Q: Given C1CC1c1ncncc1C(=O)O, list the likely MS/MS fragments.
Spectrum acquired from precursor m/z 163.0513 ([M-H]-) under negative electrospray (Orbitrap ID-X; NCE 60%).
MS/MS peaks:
strong (>30%): 93.0453 [C5H5N2-] 117.0453 [C7H5N2-]
medium (5-30%): 65.0391 90.0344 [C6H4N-] 119.0609 [C7H7N2-]
